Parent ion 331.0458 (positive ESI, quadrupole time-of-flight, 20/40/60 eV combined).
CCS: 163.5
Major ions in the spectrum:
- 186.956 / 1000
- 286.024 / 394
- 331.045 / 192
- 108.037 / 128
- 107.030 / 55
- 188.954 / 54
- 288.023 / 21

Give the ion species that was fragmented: [M+H]+
Anyone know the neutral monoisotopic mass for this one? 330.0379
Formula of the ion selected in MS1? C13H17BrFN2O2+
Interpreted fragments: 286.024 C12H14BrFNO+; 186.956 C7H5BrF+; 108.037 C7H5F+
Which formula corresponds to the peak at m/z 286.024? C12H14BrFNO+
Neutral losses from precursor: CH3NO (formamide (or NH3 + CO)) to 286.024
What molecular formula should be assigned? C13H16BrFN2O2
Rings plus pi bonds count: 6
Substructure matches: amide, tertiary amine, benzene ring, morpholine, aryl fluoride, aryl bromide
Deduced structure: CC1OCCN(Cc2ccc(Br)cc2F)C1C(N)=O
